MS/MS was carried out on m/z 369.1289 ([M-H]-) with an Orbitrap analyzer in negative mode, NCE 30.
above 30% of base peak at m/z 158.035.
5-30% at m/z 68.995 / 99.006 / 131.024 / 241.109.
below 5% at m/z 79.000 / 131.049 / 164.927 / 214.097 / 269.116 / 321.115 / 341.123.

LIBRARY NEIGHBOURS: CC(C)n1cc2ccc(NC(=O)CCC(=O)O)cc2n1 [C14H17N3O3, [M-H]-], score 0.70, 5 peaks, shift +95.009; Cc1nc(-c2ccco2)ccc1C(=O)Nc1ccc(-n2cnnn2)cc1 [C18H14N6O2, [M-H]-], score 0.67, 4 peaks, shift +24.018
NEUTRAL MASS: 370.1365
FORMULA: C15H17F3N6O2
RDBE: 9
SMILES: C(F)(F)(F)COC1CCCN(C(=O)Nc2ccc(-n3cnnn3)cc2)C1
